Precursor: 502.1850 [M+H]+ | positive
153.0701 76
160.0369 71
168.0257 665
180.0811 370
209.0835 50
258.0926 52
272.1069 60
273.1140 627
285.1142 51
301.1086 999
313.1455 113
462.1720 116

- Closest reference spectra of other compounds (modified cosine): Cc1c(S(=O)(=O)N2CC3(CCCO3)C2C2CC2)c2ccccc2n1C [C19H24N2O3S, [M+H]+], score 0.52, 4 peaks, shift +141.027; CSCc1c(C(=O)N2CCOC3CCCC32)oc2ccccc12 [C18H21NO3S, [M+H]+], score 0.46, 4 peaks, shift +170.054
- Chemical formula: C28H22F3N5O
- Compound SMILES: Cc1ccc(C(=O)Nc2cccc(C(F)(F)F)c2)cc1-c1ccc2c(-c3cnn(C4CC4)c3)n[nH]c2c1
- Compound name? FGFR1/DDR2 inhibitor 1
- MS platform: Orbitrap ID-X
- Collision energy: 60% (normalized)
